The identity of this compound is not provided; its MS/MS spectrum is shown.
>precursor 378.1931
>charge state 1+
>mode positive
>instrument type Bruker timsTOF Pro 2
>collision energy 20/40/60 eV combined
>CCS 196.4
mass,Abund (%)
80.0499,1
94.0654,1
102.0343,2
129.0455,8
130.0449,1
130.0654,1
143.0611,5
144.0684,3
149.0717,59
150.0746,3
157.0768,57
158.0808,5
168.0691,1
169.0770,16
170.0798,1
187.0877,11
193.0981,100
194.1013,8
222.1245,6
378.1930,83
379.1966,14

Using [M+H]+, the arithmetic 378.1931 - 1.0073 gives 377.1858 Da for M.
Even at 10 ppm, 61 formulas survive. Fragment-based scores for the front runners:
C18H24FN5O3 -1.3 ppm, 91%
C21H23N5O2 +1.7 ppm, 90%
C19H28N3O3P -2.7 ppm, 88%
C20H28ClN3O2 -3.1 ppm, 88%
Coverage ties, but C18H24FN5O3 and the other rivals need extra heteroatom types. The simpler C21H23N5O2 is right (+1.7 ppm; RDBE 13).
Formulas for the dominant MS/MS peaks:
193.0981 C10H13N2O2+, loss of C11H11N3
187.0877 C11H11N2O+, loss of C10H13N3O
169.0770 C11H9N2+, loss of C10H15N3O2
157.0768 C10H9N2+, loss of C11H15N3O2
149.0717 C8H9N2O+, loss of C13H15N3O
Pieces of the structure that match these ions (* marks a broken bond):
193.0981 *C(=O)c1nn(C)c2c1CC(C)OC2C
169.0770 *CC(C*)c1cnc2ccccc2n1
Verdict: rac-2-{1-[(5R,7S)-1,5,7-trimethyl-1H,4H,5H,7H-pyrano[3,4-c]pyrazole-3-carbonyl]azetidin-3-yl}quinoxaline, formula C21H23N5O2, SMILES CC1OC(C)Cc2c(C(=O)N3CC(c4cnc5ccccc5n4)C3)nn(C)c21.
Chiral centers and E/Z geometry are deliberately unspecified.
